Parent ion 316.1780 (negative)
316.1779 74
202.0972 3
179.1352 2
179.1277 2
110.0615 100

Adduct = [M-H]-
Formula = C16H23N5O2
Smiles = CCN1CCN(C(=O)c2cc(C(C)C)on2)CC1c1ncc[nH]1
Instrument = Bruker timsTOF Pro 2
Collision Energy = 20 eV
Ccs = 174.1
